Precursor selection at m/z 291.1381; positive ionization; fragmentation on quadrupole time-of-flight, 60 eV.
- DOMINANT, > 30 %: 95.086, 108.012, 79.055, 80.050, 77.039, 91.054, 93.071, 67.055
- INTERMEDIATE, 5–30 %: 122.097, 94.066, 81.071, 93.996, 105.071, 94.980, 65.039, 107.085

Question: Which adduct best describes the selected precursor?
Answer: [M+H]+
Question: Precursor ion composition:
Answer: C12H23N2O4S+
Question: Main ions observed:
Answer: 108.012 C2H6NO2S+; 95.086 C7H11+; 93.071 C7H9+; 91.054 C7H7+; 80.050 C5H6N+; 79.055 C6H7+; 77.039 C6H5+; 67.055 C5H7+
Question: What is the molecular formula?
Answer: C12H22N2O4S
Question: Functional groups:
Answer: ester; methoxy; sulfonamide; pyrrolidine
Question: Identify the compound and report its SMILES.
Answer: COC(=O)C12CCCCC1CN(S(=O)(=O)N(C)C)C2
